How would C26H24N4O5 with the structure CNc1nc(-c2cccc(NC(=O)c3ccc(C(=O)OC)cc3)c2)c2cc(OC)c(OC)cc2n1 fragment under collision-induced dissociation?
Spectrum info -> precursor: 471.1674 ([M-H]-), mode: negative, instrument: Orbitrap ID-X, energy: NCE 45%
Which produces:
strong (>30%): 471.1662 [C26H23N4O5-] 455.1344 [C25H19N4O5-] 441.1185 [C24H17N4O5-] 321.0980 [C17H13N4O3-] 293.1034 [C16H13N4O2-] 121.0291 [C7H5O2-]
medium (5-30%): 440.1125 [C24H16N4O5-] 438.1291 427.1401 [C24H19N4O4-] 397.1292 [C23H17N4O3-] 368.1266 320.0904 319.0817 [C17H11N4O3-] 306.0760 305.0666 291.0877 [C16H11N4O2-]
